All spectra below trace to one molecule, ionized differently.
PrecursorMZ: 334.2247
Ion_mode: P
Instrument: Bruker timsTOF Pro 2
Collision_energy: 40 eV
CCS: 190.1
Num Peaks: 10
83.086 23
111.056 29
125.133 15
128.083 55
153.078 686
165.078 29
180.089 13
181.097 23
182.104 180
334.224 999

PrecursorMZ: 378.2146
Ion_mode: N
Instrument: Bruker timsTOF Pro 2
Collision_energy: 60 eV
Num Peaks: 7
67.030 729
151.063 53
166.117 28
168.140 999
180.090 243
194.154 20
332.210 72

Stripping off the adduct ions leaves 333.2174 from 334.2247 as [M+H]+; 333.2164 from 378.2146 as [M+HCOO]-.
- Proposed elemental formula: C17H27N5O2
- Label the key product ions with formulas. from the [M+HCOO]- precursor, 332.210 C17H26N5O2-, 180.090 C7H10N5O-, 168.140 C10H18NO-, 151.063 C6H7N4O-
- Annotated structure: CC(C)C1CCC(C(=O)NCc2nnc3n2CCN(C)C3=O)CC1
